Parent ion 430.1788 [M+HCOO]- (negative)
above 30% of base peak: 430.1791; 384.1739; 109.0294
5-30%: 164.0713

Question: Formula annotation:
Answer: C21H24FN3O3
Question: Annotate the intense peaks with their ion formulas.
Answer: 384.1739 C21H23FN3O3-; 164.0713 C9H10NO2-; 109.0294 C6H5O2-
Question: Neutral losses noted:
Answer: CH2O2 (formic acid from the adduct) to 384.1739
Question: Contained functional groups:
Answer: aniline nitrogen, urea, benzene ring, piperidine, aryl fluoride
Question: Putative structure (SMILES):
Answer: O=C(NCC1COc2ccccc2O1)NC1CCN(c2ccc(F)cc2)CC1
Question: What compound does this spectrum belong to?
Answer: 1-[(2,3-dihydro-1,4-benzodioxin-2-yl)methyl]-3-[1-(4-fluorophenyl)piperidin-4-yl]urea
Question: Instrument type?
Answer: Bruker timsTOF Pro 2
Question: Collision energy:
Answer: 20 eV
Question: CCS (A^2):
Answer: 211.6
